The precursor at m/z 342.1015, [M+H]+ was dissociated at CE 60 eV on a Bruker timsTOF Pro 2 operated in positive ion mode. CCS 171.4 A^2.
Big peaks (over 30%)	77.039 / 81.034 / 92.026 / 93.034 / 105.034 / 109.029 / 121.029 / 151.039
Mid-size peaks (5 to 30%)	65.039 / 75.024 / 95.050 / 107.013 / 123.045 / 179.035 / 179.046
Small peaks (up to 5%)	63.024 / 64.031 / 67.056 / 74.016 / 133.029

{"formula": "C15H19NO6S", "name": "2-[3-(6-methyl-1,1-dioxo-1lambda6,4-thiazepane-4-carbonyl)phenoxy]acetic acid", "smiles": "OC(=O)COc1cccc(C(=O)N2CCS(=O)(=O)CC(C)C2)c1"}
